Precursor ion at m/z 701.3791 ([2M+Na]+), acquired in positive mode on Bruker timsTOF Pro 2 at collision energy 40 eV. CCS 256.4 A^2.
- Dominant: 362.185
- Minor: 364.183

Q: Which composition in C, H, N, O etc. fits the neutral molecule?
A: C20H25N3O2
Q: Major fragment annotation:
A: 362.185 C20H25N3NaO2+
